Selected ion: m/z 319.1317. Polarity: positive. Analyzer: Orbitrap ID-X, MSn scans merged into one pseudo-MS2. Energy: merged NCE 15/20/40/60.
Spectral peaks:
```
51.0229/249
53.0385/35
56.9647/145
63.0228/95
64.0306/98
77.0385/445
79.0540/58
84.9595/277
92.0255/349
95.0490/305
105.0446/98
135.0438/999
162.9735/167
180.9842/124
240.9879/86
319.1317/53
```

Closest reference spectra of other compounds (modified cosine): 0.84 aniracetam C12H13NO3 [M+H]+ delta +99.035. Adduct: [M+H]+. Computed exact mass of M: 318.1256. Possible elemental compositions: C12H24ClFO6 (-0.4 ppm), C8H23ClN6O3S (+1.1 ppm), C11H19ClF4N4 (+3.1 ppm), C15H23ClO5 (+3.2 ppm), C21H18O3 (-3.7 ppm); 28 CHNOPSFCl formulas within 5 ppm. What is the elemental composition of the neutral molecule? C21H18O3. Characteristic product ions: 135.0438 = methylenedioxybenzyl or methoxybenzoyl; 77.0385 = phenyl. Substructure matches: ester; methoxy; benzene ring. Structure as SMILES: COc1ccccc1C(=O)Oc1ccc(-c2ccc(C)cc2)cc1.
